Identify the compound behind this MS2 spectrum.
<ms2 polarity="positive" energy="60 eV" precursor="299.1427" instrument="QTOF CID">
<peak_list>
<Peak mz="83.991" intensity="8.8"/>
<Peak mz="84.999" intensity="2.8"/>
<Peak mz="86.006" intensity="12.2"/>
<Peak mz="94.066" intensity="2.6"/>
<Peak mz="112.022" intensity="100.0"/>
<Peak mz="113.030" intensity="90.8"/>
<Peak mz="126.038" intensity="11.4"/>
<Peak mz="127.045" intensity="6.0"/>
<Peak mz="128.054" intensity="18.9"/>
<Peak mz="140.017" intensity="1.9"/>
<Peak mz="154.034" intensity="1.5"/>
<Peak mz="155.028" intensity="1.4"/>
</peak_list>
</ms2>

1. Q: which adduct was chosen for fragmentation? [M+H]+
2. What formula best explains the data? C14H22N2O3S
3. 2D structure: O1CCC(CO)(CNC(=O)c2cnc(C(C)C)s2)CC1
4. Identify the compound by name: N-{[4-(hydroxymethyl)oxan-4-yl]methyl}-2-(propan-2-yl)-1,3-thiazole-5-carboxamide
